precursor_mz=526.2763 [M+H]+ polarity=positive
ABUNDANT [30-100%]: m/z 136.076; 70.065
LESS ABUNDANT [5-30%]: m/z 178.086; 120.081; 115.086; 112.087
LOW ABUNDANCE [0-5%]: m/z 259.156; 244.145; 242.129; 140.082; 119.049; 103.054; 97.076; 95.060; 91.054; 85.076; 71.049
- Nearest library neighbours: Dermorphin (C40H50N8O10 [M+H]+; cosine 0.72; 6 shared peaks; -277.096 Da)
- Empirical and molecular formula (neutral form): C26H35N7O5
- Assign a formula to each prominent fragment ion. 178.086 C10H12NO2+, 136.076 C8H10NO+, 120.081 C8H10N+, 119.049 C8H7O+, 112.087 C5H10N3+, 95.060 C5H7N2+, 91.054 C7H7+, 70.065 C4H8N+
- Sum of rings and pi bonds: 13
- Structural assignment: CC(=O)NC(Cc1ccc(O)cc1)C(=O)NC(CCCN=C(N)N)C(=O)NC(Cc1ccccc1)C(N)=O
- What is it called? DTP3
- Which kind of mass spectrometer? Orbitrap ID-X
- Collision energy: NCE 60%
